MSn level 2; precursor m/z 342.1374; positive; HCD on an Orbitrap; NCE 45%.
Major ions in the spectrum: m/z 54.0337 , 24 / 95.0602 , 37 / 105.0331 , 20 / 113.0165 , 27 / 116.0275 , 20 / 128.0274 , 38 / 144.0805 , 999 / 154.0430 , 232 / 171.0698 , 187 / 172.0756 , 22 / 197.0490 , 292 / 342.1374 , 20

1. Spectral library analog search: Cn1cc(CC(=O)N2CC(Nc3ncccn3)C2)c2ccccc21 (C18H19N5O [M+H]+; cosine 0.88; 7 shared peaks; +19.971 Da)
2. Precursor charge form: [M+H]+
3. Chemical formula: C17H19N5OS
4. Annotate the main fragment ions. 197.0490 C7H9N4OS+, 171.0698 C6H11N4S+, 154.0430 C6H8N3S+, 144.0805 C10H10N+, 128.0274 C4H6N3S+, 95.0602 C5H7N2+
5. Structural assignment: O=C(Cc1cn(C)c2ccccc12)NC1CN(c2nnc(C)s2)C1
